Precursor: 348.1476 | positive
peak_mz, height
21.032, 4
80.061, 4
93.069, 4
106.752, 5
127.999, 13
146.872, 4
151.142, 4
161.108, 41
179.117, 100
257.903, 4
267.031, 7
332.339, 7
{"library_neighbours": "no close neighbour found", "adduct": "[M+H]+", "formula": "C18H22ClN3O2", "precursor_ion": "C18H23ClN3O2+", "smiles": "Cc1ccc(C(=O)NC(c2cnn(C)c2)C2(CO)CCC2)c(Cl)c1", "name": "2-chloro-N-{[1-(hydroxymethyl)cyclobutyl](1-methyl-1H-pyrazol-4-yl)methyl}-4-methylbenzamide", "instrument": "Bruker timsTOF Pro 2", "collision_energy": "20/40/60 eV combined", "ccs": "269.9"}
